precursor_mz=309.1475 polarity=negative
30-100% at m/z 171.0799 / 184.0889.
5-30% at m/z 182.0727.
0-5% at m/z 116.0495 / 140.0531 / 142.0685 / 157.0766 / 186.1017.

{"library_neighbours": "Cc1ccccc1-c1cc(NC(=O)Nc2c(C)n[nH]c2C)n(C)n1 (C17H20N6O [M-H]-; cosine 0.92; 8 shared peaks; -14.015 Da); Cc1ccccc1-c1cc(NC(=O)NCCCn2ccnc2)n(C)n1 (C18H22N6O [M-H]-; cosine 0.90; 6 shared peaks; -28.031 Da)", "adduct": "[M-H]-", "formula": "C16H18N6O", "smiles": "Cc1ccccc1-c1cc(NC(=O)Nc2cnn(C)c2)n(C)n1", "instrument": "Bruker timsTOF Pro 2", "collision_energy": "60 eV", "ccs": "183.9"}
